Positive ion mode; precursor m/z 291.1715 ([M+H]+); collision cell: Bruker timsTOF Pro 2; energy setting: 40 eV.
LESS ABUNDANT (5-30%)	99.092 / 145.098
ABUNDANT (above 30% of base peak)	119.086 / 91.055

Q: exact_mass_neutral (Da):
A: 290.1630
Q: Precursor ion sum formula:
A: C16H23N2O3+
Q: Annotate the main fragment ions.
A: 145.098 C6H13N2O2+; 119.086 C9H11+; 99.092 C5H11N2+
Q: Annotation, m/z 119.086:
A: C9H11+
Q: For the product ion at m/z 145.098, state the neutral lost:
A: C10H10O
Q: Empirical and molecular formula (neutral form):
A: C16H22N2O3
Q: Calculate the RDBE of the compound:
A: 7
Q: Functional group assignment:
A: carboxylic acid; amide; tertiary amine; benzene ring; piperazine
Q: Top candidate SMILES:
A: CC(C)(C(=O)N1CCN(CC(=O)O)CC1)c1ccccc1
